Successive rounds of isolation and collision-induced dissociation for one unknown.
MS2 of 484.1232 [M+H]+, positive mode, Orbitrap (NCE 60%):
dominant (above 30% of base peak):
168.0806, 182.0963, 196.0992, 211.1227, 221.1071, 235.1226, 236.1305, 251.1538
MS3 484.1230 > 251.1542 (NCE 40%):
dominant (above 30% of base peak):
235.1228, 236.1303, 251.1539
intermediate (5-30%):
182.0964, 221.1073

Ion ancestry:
C24H27BrN3O3+ -(C7H8BrNO3)-> C17H19N2+
Question: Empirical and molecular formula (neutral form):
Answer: C24H26BrN3O3
Question: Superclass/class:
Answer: Indoloquinolines
Question: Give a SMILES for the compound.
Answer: N1(C)CC(COC(=O)c2cncc(Br)c2)CC2(OC)c3cccc4c3c(cn4C)CC12
Question: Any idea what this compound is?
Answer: nicergoline
